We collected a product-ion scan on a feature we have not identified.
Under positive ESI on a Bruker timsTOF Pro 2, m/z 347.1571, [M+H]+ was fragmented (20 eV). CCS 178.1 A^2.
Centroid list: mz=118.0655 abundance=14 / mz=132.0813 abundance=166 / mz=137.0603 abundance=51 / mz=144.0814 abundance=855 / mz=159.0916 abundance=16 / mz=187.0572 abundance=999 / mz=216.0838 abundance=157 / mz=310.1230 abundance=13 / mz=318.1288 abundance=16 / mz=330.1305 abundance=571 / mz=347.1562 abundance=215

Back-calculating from [M+H]+, 347.1571 - 1.0073 yields a neutral mass of 346.1498 Da.
Elemental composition C19H20F2N2O2 (+1.6 ppm, RDBE 10), picked from 66 formulas within 10 ppm.
How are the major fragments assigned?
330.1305 C19H18F2NO2+, loss of ammonia (H3N)
216.0838 C10H12F2NO2+, loss of C9H9N
187.0572 C9H9F2O2+, loss of C10H12N2
137.0603 C8H9O2+, loss of C11H12F2N2
132.0813 C9H10N+, loss of C10H11F2NO2
Each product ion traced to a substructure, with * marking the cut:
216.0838 *CNCc1ccc(OC(F)F)c(OC)c1
187.0572 *Cc1ccc(OC(F)F)c(OC)c1
137.0603 *Cc1ccc(O*)c(OC)c1
132.0813 *Cc1c[nH]c2ccccc12
Match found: C19H20F2N2O2 / N(CCc1c[nH]c2ccccc12)Cc1ccc(OC(F)F)c(OC)c1
